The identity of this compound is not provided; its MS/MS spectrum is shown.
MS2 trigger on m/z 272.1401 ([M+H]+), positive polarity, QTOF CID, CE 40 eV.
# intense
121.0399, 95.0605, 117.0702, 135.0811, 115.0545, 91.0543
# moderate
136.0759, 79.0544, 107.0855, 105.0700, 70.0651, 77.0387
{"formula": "C15H17N3O2", "smiles": "Cc1ccc(C2CCCN2C(=O)Nc2ccncc2)o1"}
